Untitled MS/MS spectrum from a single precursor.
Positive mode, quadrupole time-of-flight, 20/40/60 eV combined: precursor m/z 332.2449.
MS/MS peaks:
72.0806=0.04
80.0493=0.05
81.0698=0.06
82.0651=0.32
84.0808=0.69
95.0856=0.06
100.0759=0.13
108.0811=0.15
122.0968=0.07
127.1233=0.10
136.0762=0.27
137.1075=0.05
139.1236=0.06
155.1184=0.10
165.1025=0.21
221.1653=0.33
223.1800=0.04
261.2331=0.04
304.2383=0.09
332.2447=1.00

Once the [M+H]+ adduct is accounted for, M = 332.2449 - 1.0073 = 331.2376 Da.
There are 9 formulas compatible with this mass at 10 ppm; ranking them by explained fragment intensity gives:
C18H29N5O +1.2 ppm, 100%
C15H30FN5O2 -2.2 ppm, 68%
C16H34N3O2P -3.7 ppm, 68%
Formula C18H29N5O matches the most product ion signal (+1.2 ppm, 7 rings plus double bonds).
Fragment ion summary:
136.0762 C8H10NO+, loss of C10H20N4
122.0968 C8H12N+, loss of C10H18N4O
108.0811 C7H10N+, loss of C11H20N4O
100.0759 C5H10NO+, loss of C13H20N4
95.0856 C7H11+, loss of C11H19N5O
84.0808 C5H10N+, loss of C13H20N4O; tetrahydropyridinium (piperidine type)
82.0651 C5H8N+, loss of C13H22N4O
81.0698 C6H9+, loss of C12H21N5O
80.0493 C5H6N+, loss of C13H24N4O
Likely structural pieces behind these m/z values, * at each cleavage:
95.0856 *C1CC2CCC1C2
84.0808 *C1CCNCC1
82.0651 *C1CCNCC1
81.0698 *CC1CCC(*)C1
Annotation: Cc1c(C(=O)NCCC2CC3CCC2C3)nnn1C1CCNCC1, C18H29N5O
